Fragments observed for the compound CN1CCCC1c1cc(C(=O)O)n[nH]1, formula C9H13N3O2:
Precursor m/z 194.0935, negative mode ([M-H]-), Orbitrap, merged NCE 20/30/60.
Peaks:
>30%: m/z 150.1034 [C8H12N3-]
5-30%: m/z 194.0933 [C9H12N3O2-]	107.0612 [C6H7N2-]	93.0455 [C5H5N2-]	81.0454 [C4H5N2-]	66.0344 [C4H4N-]	40.0188 [C2H2N-]
<5%: m/z 108.0565 [C5H6N3-]	65.0140 [C3HN2-]
